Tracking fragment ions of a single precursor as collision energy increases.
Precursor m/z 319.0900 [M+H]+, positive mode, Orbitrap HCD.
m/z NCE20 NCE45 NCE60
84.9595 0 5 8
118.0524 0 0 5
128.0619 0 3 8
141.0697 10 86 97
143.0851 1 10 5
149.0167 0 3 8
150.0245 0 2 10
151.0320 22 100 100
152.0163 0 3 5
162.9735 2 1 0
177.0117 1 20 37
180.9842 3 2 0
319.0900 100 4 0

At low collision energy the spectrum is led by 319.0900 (C19H15N2OS+); at high energy, 151.0320 (C7H7N2S+) takes over.
What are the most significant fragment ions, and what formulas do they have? 177.0117 C8H5N2OS+, 151.0320 C7H7N2S+, 141.0697 C11H9+
Deduce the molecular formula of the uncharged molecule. C19H14N2OS
Report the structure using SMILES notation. O=C(Cc1cccc2ccccc12)Nc1ccc2scnc2c1
